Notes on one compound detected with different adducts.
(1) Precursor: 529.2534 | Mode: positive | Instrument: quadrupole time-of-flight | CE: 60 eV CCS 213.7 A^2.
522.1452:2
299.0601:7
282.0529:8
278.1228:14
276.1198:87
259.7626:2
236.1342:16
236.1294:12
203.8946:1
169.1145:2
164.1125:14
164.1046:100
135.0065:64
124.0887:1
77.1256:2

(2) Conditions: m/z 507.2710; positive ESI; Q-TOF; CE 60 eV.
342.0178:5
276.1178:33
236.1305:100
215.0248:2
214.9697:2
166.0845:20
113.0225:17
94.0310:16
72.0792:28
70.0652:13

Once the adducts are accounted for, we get 253.1321 from 529.2534 as [2M+Na]+; 253.1319 from 507.2710 as [2M+H]+.
Formula: C13H19NO4
Fragments: from the [2M+Na]+ precursor, 276.1198 C13H19NNaO4+; 236.1294 C13H18NO3+; 164.1046 C8H15NNaO+; 135.0065 C7H3O3+
Smiles: O=C(O)C1CC1C(=O)N(CC1CCOC1)C1CC1
